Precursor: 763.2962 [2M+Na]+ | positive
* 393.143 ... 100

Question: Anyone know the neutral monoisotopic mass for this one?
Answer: 370.1529
Question: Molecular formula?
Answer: C20H22N2O5
Question: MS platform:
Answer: Bruker timsTOF Pro 2
Question: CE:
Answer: 40 eV
Question: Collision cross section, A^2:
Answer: 261.9
